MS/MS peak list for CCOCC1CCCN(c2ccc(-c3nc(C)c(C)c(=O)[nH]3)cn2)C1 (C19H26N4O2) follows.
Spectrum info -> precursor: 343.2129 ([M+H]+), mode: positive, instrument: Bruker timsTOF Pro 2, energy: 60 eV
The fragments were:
medium [5-30%]	98.060 172.087 202.097 241.108
strong [30-100%]	146.072 200.082 229.108 243.124
CCS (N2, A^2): 185.9
